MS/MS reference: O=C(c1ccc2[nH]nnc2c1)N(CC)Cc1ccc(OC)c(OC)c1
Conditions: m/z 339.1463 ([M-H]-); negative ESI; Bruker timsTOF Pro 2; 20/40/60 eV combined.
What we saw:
# Mass;RelativeIntensity;Annotation
339.147;999;C18H19N4O3-
187.063;240;C9H7N4O-
117.034;207;C8H5O-
164.072;108;C9H10NO2-
173.047;102;C8H5N4O-
189.078;95;C9H9N4O-
203.094;72;C10H11N4O-
309.100;69;C16H13N4O3-
135.033;56;
324.124;50;C17H16N4O3-
90.035;37;
89.027;31;
